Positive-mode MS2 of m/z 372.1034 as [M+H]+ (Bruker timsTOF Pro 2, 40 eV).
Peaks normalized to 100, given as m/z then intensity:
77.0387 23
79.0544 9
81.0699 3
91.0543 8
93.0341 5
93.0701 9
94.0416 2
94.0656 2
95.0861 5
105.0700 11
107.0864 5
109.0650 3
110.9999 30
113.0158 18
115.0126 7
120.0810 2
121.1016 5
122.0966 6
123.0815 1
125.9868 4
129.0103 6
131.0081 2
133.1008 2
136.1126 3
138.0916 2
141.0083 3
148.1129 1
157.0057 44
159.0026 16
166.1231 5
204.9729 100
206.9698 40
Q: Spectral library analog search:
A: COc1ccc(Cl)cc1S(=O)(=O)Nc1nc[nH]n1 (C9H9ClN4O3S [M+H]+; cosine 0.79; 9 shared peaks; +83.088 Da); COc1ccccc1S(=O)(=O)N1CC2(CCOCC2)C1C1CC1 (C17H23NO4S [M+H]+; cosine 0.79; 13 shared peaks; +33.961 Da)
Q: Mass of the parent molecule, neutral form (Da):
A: 371.0958
Q: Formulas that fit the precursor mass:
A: C17H22ClNO4S (+0.9 ppm), C11H17F3N5O4P (-2.4 ppm), C15H21N3O4S2 (-3.3 ppm), C13H15F2N7O2S (-4.0 ppm), C13H22ClNO9 (-5.9 ppm); 123 CHNOPSFCl formulas within 10 ppm
Q: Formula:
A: C17H22ClNO4S
Q: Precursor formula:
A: C17H23ClNO4S+
Q: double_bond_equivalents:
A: 7
Q: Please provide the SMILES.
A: COc1cc(Cl)ccc1S(=O)(=O)N1CC2(CCOCC2)C1C1CC1
